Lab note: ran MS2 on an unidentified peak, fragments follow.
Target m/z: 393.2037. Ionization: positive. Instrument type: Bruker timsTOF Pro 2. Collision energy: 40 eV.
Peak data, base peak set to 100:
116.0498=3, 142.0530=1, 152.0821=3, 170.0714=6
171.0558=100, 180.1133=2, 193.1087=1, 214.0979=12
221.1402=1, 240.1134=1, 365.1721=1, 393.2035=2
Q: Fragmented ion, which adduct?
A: [M+H]+
Q: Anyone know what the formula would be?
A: C21H24N6O2
Q: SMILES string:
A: CCOc1cc(C)nc(N2CCN(C(=O)c3ccn(-c4ccccc4)n3)CC2)n1
